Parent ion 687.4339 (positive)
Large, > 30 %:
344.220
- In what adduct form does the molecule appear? [2M+H]+
- What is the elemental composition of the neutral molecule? C17H25N7O
- MS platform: Bruker timsTOF Pro 2
- Which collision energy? 20 eV
- CCS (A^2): 267.4
